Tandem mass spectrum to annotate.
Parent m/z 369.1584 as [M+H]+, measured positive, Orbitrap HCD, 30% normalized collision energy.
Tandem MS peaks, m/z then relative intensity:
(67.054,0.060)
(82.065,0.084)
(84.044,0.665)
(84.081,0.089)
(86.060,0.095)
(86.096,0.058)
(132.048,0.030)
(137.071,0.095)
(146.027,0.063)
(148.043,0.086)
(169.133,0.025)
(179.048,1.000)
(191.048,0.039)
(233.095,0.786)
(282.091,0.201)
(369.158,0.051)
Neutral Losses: C4H9NO (morpholine) to 282.091
Formula: C16H24N4O4S
Smiles: C1C(COc2ccc(C3CC3)nn2)CCN1S(=O)(=O)N1CCOCC1
